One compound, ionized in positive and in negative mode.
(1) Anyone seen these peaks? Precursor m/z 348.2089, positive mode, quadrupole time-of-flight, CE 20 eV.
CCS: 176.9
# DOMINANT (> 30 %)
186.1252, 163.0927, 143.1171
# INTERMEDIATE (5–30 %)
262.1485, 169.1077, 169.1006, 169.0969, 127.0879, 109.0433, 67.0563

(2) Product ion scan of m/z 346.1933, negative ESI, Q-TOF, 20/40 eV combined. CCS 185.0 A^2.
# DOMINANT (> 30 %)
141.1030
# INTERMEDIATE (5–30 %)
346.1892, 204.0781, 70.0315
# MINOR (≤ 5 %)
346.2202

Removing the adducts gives 347.2016 from 348.2089 as [M+H]+; 347.2006 from 346.1933 as [M-H]-.
- Identify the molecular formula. C19H26FN3O2
- Product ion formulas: from the [M-H]- precursor, 141.1030 C7H13N2O-; 70.0315 C3H4NO-
- Can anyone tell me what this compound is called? 4-acetyl-N-[cyclobutyl(4-fluorophenyl)methyl]-1,4-diazepane-1-carboxamide
- Structure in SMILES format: O=C(C)N1CCCN(C(=O)NC(c2ccc(F)cc2)C2CCC2)CC1
